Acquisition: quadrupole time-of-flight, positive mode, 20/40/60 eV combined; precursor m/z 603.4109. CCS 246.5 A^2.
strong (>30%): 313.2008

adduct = [2M+Na]+
formula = C16H26N4O
fragments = 313.2008 C16H26N4NaO+
